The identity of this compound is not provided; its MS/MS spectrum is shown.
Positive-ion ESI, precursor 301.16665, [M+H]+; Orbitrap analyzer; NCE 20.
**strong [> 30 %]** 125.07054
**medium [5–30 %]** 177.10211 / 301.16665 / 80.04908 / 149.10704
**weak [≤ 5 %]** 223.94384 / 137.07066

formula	C16H20N4O2
smiles	Cc1cc(OC2CCN(C(=O)Cn3cccc3)C2)nc(C)n1
name	1-{3-[(2,6-dimethylpyrimidin-4-yl)oxy]pyrrolidin-1-yl}-2-(1H-pyrrol-1-yl)ethan-1-one
